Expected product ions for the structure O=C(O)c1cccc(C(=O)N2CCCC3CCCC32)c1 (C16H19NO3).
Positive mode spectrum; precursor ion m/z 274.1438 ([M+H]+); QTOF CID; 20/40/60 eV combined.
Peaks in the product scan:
65.039:33[C5H5+] 67.055:43[C5H7+] 79.055:20[C6H7+] 81.070:25[C6H9+] 93.034:24[C6H5O+] 109.102:56[C8H13+] 121.029:216[C7H5O2+] 149.024:809[C8H5O3+] 166.050:75[C8H8NO3+] 274.144:999[C16H20NO3+]
Collision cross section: 166.1
